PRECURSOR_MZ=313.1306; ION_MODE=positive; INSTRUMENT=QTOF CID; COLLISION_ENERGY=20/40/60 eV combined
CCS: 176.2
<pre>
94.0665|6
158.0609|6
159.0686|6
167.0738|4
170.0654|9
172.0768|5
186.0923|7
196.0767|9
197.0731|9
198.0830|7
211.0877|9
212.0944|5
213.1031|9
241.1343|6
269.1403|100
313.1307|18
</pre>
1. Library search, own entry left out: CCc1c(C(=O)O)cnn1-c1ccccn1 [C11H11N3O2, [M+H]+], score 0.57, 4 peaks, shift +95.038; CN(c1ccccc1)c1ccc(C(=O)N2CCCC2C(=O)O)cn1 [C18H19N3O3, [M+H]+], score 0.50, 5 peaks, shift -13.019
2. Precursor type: [M+H]+
3. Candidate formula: C16H16N4O3
4. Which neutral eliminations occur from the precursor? CO2 (carbon dioxide) to 269.1403
5. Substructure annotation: carboxylic acid, benzene ring
6. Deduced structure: CCn1nnc(C)c1C=C(CC(=O)O)c1nc2ccccc2o1
7. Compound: 3-(1,3-benzoxazol-2-yl)-4-(1-ethyl-4-methyl-1H-1,2,3-triazol-5-yl)but-3-enoic acid
